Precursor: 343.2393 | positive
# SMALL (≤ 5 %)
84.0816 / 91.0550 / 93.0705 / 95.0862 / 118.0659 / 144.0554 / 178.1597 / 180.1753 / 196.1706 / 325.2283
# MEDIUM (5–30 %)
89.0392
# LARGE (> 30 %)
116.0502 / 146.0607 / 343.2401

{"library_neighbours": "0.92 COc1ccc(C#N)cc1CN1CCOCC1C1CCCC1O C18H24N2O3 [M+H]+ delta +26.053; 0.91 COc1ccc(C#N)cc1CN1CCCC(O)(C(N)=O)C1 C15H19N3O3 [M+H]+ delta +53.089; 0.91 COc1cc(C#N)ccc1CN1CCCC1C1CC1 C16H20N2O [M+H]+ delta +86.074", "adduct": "[M+H]+", "candidate_formulas": "C21H30N2O2 (+3.8 ppm), C10H30N8O5 (-5.5 ppm), C16H31ClN6 (+6.3 ppm), C14H27FN8O (+8.3 ppm); 20 CHNOPSFCl formulas within 10 ppm", "formula": "C21H30N2O2", "precursor_ion": "C21H31N2O2+", "fragments": "146.0607 C9H8NO+; 116.0502 C8H6N+; 89.0392 C7H5+", "smiles": "COc1cc(C#N)ccc1CN1CCCCC1C1CC(C)CCC1O", "instrument": "Bruker timsTOF Pro 2", "collision_energy": "20/40/60 eV combined"}
